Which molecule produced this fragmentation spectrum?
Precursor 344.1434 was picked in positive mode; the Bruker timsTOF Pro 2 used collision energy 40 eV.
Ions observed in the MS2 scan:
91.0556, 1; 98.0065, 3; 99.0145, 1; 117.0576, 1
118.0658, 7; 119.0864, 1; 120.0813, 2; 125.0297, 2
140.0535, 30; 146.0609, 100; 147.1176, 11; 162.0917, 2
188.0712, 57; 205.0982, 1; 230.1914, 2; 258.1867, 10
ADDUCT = [M+H]+
FORMULA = C18H21N3O2S
GROUPS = amide; benzene ring; thiazole
SMILES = CCC(C)(NC(=O)c1ccc2c(c1)CCN2C(C)=O)c1nccs1
